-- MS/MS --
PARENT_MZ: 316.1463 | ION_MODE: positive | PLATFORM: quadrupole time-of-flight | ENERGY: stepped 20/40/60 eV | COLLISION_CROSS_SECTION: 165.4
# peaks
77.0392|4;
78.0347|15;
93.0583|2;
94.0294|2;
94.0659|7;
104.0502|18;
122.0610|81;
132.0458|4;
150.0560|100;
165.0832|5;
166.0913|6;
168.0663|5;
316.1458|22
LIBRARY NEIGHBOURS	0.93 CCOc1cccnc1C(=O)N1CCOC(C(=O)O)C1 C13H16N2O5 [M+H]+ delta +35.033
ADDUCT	[M+H]+
CANDIDATE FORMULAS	C17H18FN3O2 (+2.3 ppm), C14H22ClF4N (+4.2 ppm), C12H16F3N7 (-9.2 ppm); 34 CHNOPSFCl formulas within 10 ppm
FORMULA	C17H18FN3O2
PRECURSOR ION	C17H19FN3O2+
RDBE	10
NAME	4-(3-ethoxypyridine-2-carbonyl)-6-fluoro-1-methyl-1,2,3,4-tetrahydroquinoxaline
SMILES	c1cc(F)cc2c1N(C)CCN2C(=O)c1ncccc1OCC
